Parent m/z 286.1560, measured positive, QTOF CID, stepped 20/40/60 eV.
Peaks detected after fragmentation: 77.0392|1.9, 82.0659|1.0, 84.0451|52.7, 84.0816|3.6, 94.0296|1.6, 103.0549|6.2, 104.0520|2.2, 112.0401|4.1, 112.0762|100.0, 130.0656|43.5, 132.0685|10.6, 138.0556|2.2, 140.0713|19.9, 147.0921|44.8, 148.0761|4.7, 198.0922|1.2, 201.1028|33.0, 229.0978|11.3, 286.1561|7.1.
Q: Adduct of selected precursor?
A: [M+H]+
Q: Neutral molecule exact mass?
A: 285.1477
Q: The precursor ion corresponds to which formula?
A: C16H20N3O2+
Q: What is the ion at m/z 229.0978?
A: C13H13N2O2+
Q: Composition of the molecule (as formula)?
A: C16H19N3O2
Q: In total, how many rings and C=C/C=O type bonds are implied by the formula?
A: 9
Q: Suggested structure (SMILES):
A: c1ccc(-c2noc(C3CC(=O)N(CC)C3)n2)c(CC)c1
Q: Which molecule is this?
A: 1-ethyl-4-[3-(2-ethylphenyl)-1,2,4-oxadiazol-5-yl]pyrrolidin-2-one
